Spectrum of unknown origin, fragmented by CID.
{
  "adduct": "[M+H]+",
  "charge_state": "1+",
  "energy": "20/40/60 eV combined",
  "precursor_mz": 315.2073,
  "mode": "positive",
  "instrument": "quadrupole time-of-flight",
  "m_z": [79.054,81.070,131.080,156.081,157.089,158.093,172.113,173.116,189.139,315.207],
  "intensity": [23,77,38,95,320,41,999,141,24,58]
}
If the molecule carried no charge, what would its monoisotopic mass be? 314.1994. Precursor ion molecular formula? C19H27N2O2+. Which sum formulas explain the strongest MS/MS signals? 172.113 C12H14N+, 157.089 C11H11N+, 156.081 C11H10N+. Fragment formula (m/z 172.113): C12H14N+. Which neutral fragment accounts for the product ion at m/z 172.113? C7H13NO2. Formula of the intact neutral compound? C19H26N2O2. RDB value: 8. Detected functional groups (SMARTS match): amide; alcohol; benzene ring; indole. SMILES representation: Cc1ccc2c(CCNC(=O)C3CCC(O)CC3)cn(C)c2c1.
